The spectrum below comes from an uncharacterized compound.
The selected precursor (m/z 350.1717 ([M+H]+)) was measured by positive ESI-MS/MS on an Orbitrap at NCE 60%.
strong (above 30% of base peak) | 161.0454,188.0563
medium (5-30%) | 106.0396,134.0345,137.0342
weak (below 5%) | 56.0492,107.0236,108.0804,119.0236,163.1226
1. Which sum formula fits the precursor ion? C18H20N7O+
2. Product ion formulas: 188.0563 C8H6N5O+, 163.1226 C10H15N2+, 134.0345 C6H4N3O+, 106.0396 C5H4N3+, 56.0492 C3H6N+
3. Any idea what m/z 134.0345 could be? C6H4N3O+
4. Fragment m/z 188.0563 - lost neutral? C10H14N2
5. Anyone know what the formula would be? C18H19N7O
6. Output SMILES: O=C(Nc1ccc(-n2nccn2)nc1)N1CCC(c2cccnc2)CC1
